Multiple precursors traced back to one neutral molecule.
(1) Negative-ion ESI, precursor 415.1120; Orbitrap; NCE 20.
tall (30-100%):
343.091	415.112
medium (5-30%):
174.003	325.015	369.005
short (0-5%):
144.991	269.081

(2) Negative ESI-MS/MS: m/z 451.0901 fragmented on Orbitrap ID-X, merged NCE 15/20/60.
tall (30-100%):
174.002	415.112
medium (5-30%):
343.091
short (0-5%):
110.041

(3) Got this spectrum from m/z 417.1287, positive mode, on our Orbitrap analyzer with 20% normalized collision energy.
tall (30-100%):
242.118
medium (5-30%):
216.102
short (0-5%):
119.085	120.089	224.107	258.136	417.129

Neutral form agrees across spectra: 416.1193 from 415.1120 as [M-H]-, 416.1207 from 451.0901 as [M+Cl]-, 416.1214 from 417.1287 as [M+H]+.
Give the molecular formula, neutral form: C21H21FN2O4S. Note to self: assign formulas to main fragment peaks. from the [M+Cl]- precursor, 415.112 C21H20FN2O4S-. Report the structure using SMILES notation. O=C(O)CCn1c2c(c3ccccc31)CC(NS(=O)(=O)c1ccc(F)cc1)CC2. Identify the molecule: Ramatroban.
